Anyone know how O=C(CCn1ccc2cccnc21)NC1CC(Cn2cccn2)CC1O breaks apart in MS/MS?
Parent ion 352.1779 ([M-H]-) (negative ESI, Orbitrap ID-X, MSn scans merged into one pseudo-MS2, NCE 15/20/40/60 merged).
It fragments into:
# HIGH, above 30% of base peak
117.0458 [C7H5N2-]	234.1248 [C12H16N3O2-]
# MID, 5-30%
67.0301 [C3H3N2-]	70.0298 [C3H4NO-]	232.1091 [C12H14N3O2-]
# LOW, below 5%
166.0874 [C9H12NO2-]	216.1142 [C12H14N3O-]	352.1793 [C19H22N5O2-]
